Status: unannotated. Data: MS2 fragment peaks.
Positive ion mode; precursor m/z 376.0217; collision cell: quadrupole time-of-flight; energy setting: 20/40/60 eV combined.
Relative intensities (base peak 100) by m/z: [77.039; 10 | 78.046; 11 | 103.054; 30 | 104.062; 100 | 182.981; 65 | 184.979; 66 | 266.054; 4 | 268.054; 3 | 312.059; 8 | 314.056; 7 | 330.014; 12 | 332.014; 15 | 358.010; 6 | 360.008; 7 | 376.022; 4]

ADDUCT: [M+H]+
NEUTRAL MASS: 375.0140
FORMULA: C14H18BrNO4S
GROUPS: carboxylic acid, sulfonamide, benzene ring, piperidine, aryl bromide
NAME: 1-[2-(2-bromophenyl)ethanesulfonyl]piperidine-4-carboxylic acid
SMILES: O=C(O)C1CCN(S(=O)(=O)CCc2ccccc2Br)CC1
